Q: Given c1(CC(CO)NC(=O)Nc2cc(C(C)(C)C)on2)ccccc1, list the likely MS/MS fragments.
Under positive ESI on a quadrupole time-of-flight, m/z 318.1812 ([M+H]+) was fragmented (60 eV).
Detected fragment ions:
167.0823;3 C8H11N2O2+
141.1026;11 C7H13N2O+
117.0703;16 C9H9+
115.0549;15 C9H7+
105.0704;6 C8H9+
91.0549;100 C7H7+
86.0974;4
79.0551;5 C6H7+
